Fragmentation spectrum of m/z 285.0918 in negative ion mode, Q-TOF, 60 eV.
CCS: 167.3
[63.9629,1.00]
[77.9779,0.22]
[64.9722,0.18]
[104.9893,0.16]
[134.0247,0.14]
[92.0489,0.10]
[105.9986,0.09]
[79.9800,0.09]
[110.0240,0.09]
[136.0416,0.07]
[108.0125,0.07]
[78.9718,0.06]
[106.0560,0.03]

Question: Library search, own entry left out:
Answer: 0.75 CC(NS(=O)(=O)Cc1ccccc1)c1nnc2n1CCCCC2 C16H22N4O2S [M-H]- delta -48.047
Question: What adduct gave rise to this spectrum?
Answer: [M-H]-
Question: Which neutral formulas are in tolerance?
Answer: C12H15F5O2 (-0.5 ppm), C12H18N2O4S (+1.2 ppm), C10H20F2N2OS2 (+2.0 ppm), C13H19FN2S2 (+6.0 ppm), C9H20Cl2N4O2 (+9.6 ppm); 43 CHNOPSFCl formulas within 10 ppm
Question: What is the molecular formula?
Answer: C12H18N2O4S
Question: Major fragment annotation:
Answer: 134.0247 C7H4NO2-; 104.9893 C2H3NO2S-; 77.9779 CH2O2S-; 64.9722 HO2S-; 63.9629 O2S-
Question: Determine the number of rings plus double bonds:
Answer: 5
Question: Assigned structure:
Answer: CCS(=O)(=O)NC1CCN(C(=O)c2ccoc2)CC1
Question: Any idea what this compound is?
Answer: N-[1-(furan-3-carbonyl)piperidin-4-yl]ethane-1-sulfonamide
